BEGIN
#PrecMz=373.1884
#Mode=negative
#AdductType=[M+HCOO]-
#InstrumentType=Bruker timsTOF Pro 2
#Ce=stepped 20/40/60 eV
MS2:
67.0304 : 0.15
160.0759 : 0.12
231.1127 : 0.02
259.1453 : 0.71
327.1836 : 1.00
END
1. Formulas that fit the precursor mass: C18H24N4O2 (+0.8 ppm), C10H29ClN8S (-6.8 ppm), C12H29ClN4O4 (+7.5 ppm); 30 CHNOPSFCl formulas within 10 ppm
2. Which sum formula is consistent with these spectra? C18H24N4O2
3. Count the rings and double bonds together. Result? 9
4. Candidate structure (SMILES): CCC(C)NC(=O)c1cccc(CNC(=O)CCn2cccn2)c1
